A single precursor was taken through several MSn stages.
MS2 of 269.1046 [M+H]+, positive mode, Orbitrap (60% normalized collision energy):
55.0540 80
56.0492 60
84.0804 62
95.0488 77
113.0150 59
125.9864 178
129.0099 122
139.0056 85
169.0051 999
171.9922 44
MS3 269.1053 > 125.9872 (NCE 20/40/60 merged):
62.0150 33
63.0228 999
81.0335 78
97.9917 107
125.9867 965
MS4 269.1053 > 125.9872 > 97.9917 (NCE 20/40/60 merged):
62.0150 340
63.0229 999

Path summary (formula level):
C13H18ClN2O2+ -(C7H15N2O)-> C6H3ClO+ -(CO)-> C5H3Cl+
Formula: C13H17ClN2O2
Smiles: COc1cc(Cl)ccc1C(=O)NC1CCNCC1
